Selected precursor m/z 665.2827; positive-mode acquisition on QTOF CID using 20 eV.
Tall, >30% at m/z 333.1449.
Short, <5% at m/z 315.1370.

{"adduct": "[2M+H]+", "neutral_mass": "332.1372", "formula": "C17H20N2O5"}
